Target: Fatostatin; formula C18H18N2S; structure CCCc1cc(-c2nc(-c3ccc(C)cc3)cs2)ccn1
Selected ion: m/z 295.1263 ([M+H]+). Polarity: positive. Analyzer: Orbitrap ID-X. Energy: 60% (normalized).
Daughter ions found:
91.0543	29	C7H7+
104.0621	36	C8H8+
115.0544	21
147.0266	103
148.0343	276
265.0802	74	C16H13N2S+
266.0878	999	C16H14N2S+
267.0958	24	C16H15N2S+
279.0958	38	C17H15N2S+
295.1273	147	C18H19N2S+
